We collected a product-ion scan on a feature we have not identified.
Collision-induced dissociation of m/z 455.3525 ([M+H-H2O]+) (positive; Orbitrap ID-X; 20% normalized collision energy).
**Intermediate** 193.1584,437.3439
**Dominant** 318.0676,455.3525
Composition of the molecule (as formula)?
C30H48O4
Best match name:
Saikogenin A
Best-matching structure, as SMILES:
C1CC(O)C(C)(CO)C2CCC3(C)C(C=CC4=C5CC(C)(C)CCC5(CO)C(O)CC43C)C12C
Most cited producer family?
Apiaceae
